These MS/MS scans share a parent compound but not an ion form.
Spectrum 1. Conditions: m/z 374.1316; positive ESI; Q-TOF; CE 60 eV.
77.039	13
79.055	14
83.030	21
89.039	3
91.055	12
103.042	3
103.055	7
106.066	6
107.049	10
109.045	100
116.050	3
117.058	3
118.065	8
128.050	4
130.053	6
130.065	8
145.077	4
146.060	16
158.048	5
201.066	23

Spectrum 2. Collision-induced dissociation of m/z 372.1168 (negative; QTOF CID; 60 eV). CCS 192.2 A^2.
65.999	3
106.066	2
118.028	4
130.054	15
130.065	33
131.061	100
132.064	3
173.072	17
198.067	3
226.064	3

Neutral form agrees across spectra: 373.1243 from 374.1316 as [M+H]+, 373.1241 from 372.1168 as [M-H]-.
Formula: C19H17F2N3O3
Fragments: from the [M-H]- precursor, 173.072 C10H9N2O-, 131.061 C8H7N2-, 130.054 C8H6N2-, 118.028 C7H4NO-, 65.999 C3NO-
Smiles: Cc1ccc(-n2[nH]c(C(=O)NCc3ccccc3OC(F)F)cc2=O)cc1
